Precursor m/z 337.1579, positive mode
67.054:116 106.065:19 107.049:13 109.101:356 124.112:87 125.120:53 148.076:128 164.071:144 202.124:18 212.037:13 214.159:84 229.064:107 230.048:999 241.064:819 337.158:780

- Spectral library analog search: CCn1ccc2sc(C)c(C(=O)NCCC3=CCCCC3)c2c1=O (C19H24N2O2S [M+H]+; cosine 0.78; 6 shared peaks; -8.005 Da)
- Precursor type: [M+H]+
- What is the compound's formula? C17H24N2O3S
- Which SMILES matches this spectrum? CC(=O)NCc1ccc(S(=O)(=O)N2CC3(CCCCC3)C2)cc1
- MS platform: Orbitrap ID-X
- Which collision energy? NCE 20
